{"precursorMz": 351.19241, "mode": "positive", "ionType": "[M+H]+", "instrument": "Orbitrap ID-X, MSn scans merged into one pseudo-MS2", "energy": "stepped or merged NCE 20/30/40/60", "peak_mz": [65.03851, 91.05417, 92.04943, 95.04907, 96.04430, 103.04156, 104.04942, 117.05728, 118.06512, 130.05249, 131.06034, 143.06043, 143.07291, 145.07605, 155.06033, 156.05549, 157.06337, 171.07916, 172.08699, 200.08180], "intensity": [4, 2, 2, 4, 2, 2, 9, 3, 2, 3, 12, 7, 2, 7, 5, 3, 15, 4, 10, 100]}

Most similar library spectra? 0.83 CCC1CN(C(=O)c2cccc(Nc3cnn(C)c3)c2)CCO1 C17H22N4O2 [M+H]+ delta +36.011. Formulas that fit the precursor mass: C19H22N6O (-1.1 ppm), C16H31O6P (-2.0 ppm), C21H31ClS (+4.7 ppm); 20 CHNOPSFCl formulas within 5 ppm. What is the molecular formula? C19H22N6O. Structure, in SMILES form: C1(c2ncc[nH]2)CCN(C(=O)c2ccc(Nc3ccn(C)n3)cc2)CC1.
